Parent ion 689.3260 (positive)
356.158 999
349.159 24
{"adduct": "[2M+Na]+", "formula": "C17H23N3O4", "fragments": "356.158 C17H23N3NaO4+", "rdbe": "8", "instrument": "Bruker timsTOF Pro 2", "collision_energy": "20 eV", "ccs": "247.4"}
